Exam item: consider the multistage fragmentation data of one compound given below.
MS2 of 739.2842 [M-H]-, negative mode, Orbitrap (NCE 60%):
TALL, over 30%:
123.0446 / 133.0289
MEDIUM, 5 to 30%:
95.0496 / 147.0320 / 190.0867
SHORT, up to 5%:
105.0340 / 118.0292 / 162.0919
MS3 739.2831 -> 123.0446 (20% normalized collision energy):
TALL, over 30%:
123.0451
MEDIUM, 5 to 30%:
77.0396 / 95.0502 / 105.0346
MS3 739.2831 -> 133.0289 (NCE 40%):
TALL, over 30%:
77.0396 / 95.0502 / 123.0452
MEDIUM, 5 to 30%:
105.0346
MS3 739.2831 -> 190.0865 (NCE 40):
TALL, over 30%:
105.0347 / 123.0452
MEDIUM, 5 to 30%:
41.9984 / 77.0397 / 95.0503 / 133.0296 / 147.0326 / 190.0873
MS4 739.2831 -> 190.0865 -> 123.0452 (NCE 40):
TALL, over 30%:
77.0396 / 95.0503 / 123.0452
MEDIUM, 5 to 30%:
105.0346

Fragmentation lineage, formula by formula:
C37H47N4O8S2- -(C29H42N4O6S2)-> C8H5O2-
C37H47N4O8S2- -(C26H35N3O6S2)-> C11H12NO2-
formula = C37H48N4O8S2
name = Odevixibat
smiles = CCCCC1(CCCC)CN(c2ccccc2)c2cc(SC)c(OCC(=O)NC(C(=O)NC(CC)C(=O)O)c3ccc(O)cc3)cc2S(=O)(=O)N1
